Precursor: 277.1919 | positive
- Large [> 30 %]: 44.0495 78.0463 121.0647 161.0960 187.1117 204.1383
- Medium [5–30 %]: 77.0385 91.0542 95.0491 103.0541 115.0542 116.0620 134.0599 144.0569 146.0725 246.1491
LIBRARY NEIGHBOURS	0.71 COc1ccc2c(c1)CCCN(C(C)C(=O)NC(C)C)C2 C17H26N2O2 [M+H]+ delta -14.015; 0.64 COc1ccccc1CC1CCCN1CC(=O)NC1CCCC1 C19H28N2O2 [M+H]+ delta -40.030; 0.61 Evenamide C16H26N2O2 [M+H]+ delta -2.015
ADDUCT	[M+H]+
FORMULA	C16H24N2O2
DIAGNOSTIC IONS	91.0542 = benzyl/tropylium
SMILES	COc1ccc(C2C(CNC(C)=O)CCCN2C)cc1
INSTRUMENT	Orbitrap ID-X, MSn scans merged into one pseudo-MS2
COLLISION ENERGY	NCE 20/30/40/60 merged
